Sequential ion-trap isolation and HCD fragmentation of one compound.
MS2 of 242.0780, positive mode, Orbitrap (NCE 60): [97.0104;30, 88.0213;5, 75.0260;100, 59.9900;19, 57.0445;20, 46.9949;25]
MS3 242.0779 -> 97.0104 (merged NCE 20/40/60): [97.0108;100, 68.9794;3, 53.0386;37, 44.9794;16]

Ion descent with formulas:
C10H16N3S2+ -(C5H11N3S)-> C5H5S+
Question: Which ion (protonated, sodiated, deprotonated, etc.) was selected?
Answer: [M+H]+
Question: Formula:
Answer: C10H15N3S2
Question: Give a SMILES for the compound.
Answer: CCSC1=NCN(Cc2cccs2)CN1
